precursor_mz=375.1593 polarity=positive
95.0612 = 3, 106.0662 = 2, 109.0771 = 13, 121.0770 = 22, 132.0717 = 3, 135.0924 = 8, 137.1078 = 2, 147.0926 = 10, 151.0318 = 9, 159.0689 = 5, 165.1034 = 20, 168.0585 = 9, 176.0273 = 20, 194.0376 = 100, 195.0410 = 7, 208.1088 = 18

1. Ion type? [M+H]+
2. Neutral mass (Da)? 374.1510
3. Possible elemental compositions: C15H32FO3PS2 (+1.5 ppm), C12H25F2N4O5P (-2.8 ppm), C19H23ClN4O2 (+2.9 ppm), C14H28FO8P (+3.9 ppm); 99 CHNOPSFCl formulas within 10 ppm
4. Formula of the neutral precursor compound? C19H23ClN4O2
5. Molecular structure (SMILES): n1ccc(C2CC(NC(=O)N3CCc4cccc(Cl)c4C3)CCO2)n1C
6. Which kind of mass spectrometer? Bruker timsTOF Pro 2
7. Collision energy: 40 eV
